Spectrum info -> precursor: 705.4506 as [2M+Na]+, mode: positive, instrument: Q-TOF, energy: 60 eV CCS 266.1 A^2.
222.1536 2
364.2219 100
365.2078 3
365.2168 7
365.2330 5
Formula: C17H31N3O4
Precursor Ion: C34H62N6NaO8+
